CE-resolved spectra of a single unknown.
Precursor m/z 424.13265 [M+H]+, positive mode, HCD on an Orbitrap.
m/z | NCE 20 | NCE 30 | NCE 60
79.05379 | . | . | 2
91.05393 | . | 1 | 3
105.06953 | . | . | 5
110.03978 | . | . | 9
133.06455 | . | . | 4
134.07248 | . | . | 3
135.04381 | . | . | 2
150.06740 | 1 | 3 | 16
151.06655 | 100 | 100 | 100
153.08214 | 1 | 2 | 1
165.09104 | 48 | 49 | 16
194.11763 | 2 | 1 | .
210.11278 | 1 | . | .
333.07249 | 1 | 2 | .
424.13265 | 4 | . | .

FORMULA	C19H22FN3O5S
SMILES	COc1ccc(CCNC(=O)CN2c3cc(F)ccc3N(C)S2(=O)=O)cc1OC
